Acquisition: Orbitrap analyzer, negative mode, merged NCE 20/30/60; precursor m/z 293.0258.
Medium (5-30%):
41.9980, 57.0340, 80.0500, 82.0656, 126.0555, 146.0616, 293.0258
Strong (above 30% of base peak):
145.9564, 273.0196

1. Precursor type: [M-H]-
2. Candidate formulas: C9H17ClF2O2S2 (+1.4 ppm), C10H7FN6O2S (-1.5 ppm), C11H13Cl2FN2O2 (-2.5 ppm), C12H11ClN4OS (-3.9 ppm); 37 CHNOPSFCl formulas within 5 ppm
3. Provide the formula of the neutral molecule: C11H13Cl2FN2O2
4. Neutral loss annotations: FH (hydrogen fluoride) to 273.0196
5. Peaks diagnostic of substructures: 41.9980 = cyanate
6. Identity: (R)-4,6-DICHLORO-N-(2-FLUORO-3-HYDROXY-3-METHYLBUTYL)NICOTINAMIDE
7. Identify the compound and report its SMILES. CC(C)(O)C(F)CNC(=O)c1cnc(Cl)cc1Cl
